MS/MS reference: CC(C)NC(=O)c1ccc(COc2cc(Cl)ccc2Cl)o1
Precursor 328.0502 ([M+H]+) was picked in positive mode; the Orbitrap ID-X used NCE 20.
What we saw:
{"mz": [81.033,125.047,166.086,167.094,328.050],
 "intensity": [14,2,59,100,18]}
